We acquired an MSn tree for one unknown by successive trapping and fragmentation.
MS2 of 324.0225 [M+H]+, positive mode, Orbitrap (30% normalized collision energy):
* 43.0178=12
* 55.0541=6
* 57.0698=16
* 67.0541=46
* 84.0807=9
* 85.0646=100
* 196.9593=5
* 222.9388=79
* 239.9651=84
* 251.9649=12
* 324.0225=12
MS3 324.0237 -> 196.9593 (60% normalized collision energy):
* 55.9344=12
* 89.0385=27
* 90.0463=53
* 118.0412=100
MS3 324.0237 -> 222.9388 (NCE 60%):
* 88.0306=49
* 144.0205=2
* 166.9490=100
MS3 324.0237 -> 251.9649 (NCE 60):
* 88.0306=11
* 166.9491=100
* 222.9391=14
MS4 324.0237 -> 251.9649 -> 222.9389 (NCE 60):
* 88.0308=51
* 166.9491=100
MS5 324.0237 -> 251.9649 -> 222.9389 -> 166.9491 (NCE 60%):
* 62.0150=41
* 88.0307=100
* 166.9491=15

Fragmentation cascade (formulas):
C14H15BrNO3+ -(C6H9NO2)-> C8H6BrO+
C14H15BrNO3+ -(C5H11NO)-> C9H4BrO2+
C14H15BrNO3+ -(C4H8O)-> C10H7BrNO2+ -(CH3N)-> C9H4BrO2+ -(C2O2)-> C7H4Br+
Molecular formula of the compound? C14H14BrNO3
What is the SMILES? O=C(NCC1CCCO1)c1cc2cc(Br)ccc2o1
